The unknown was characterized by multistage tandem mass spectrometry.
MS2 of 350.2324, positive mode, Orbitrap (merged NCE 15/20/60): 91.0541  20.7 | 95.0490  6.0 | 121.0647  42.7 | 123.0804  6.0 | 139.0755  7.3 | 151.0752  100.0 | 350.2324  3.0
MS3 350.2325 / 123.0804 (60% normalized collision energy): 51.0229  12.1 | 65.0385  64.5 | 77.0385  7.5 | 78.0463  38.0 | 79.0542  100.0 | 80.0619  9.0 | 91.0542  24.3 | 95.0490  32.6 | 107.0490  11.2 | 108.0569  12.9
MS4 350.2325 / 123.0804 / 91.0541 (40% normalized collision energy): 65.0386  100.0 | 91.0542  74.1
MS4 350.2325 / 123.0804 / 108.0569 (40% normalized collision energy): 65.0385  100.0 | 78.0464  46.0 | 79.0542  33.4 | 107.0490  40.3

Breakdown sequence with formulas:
C20H32NO4+, minus C12H21NO3 gives C8H11O+, minus CH4O gives C7H7+
C20H32NO4+, minus C12H21NO3 gives C8H11O+, minus CH3 gives C7H8O+
Fragmented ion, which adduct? [M+H]+. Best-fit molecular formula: C20H31NO4. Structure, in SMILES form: COc1ccc(OC)c(CN(CCO)C(=O)CC2CCCCCC2)c1.
